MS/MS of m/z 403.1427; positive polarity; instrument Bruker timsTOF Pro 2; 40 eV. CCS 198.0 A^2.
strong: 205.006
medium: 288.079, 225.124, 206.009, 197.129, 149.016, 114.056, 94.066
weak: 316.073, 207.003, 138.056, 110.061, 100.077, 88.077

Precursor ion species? [M+H]+. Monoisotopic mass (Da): 402.1346. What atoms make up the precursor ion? C21H24ClN2O4+. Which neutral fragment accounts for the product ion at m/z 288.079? C5H9NO2. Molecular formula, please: C21H23ClN2O4. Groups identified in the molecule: amide, benzene ring, piperidine, morpholine, furan, aryl chloride. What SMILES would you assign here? O=C(c1ccc(-c2ccccc2Cl)o1)N1CCCC(C(=O)N2CCOCC2)C1.
